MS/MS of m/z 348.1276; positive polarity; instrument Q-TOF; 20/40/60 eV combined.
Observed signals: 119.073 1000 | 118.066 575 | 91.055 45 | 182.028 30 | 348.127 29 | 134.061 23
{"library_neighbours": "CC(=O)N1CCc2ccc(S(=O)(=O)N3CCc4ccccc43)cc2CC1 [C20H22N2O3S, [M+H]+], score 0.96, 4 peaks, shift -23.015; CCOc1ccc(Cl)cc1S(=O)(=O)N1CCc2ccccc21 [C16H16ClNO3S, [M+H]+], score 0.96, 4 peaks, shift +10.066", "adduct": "[M+H]+", "formula": "C18H21NO4S", "fragments": "119.073 C8H9N+; 118.066 C8H8N+; 91.055 C7H7+", "diagnostic_ions": "91.055 = benzyl/tropylium", "groups": "aniline nitrogen, sulfonamide, benzene ring", "smiles": "CCOc1ccc(OCC)c(S(=O)(=O)N2CCc3ccccc32)c1"}
